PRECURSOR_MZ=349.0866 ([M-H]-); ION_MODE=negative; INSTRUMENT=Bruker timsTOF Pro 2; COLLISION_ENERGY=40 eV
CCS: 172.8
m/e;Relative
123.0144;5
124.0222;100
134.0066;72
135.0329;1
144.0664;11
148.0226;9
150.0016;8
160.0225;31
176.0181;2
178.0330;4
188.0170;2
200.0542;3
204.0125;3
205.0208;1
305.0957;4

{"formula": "C16H18N2O5S", "name": "2-{4-[2-(3-oxo-3,4-dihydro-2H-1,4-benzothiazin-2-yl)acetyl]morpholin-2-yl}acetic acid", "smiles": "O=C(O)CC1CN(C(=O)CC2Sc3ccccc3NC2=O)CCO1"}
